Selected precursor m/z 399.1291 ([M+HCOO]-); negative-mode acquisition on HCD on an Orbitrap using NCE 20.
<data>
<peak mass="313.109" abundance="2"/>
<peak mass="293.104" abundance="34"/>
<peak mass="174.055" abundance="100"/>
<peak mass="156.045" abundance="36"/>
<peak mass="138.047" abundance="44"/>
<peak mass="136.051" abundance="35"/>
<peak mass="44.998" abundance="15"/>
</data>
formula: C16H17F3N4O2
precursor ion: C17H18F3N4O4-
fragments: 293.104 C16H13N4O2-, 174.055 C10H8NO2-, 156.045 C10H6NO-, 138.047 C6H5FN3-, 136.051 C6H6N3O-
rdbe: 9
groups: alcohol, urea, benzene ring, imidazole, trifluoromethyl
smiles: C(NC(=O)NC1c2ccccc2CC1O)c1nccn1CC(F)(F)F
